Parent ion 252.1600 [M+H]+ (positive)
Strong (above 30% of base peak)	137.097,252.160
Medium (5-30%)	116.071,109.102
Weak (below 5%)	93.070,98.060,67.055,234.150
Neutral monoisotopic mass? 251.1521. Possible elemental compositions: C7H21N7OS (-0.4 ppm), C14H21NO3 (+2.3 ppm), C9H22ClN5O (+5.7 ppm), C8H22N5O2P (+6.4 ppm); 8 CHNOPSFCl formulas within 10 ppm. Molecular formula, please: C14H21NO3. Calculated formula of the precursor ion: C14H22NO3+. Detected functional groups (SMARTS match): carboxylic acid; amide; pyrrolidine. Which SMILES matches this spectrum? C1(C(=O)O)CCN(C(=O)C=C2CCC(C)CC2)C1. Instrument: Bruker timsTOF Pro 2. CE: 20 eV. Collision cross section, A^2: 160.8.
